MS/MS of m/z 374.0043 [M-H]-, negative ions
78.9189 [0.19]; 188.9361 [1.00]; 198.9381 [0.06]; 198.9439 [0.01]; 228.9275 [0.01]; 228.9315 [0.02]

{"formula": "C14H15BrFNO5", "fragments": "188.9361 C6H3BrFO-, 78.9189 Br-", "smiles": "O=C(O)CC1CN(C(=O)COc2ccc(Br)cc2F)CCO1", "name": "2-{4-[2-(4-bromo-2-fluorophenoxy)acetyl]morpholin-2-yl}acetic acid", "instrument": "Bruker timsTOF Pro 2", "collision_energy": "40 eV", "ccs": "176.4"}
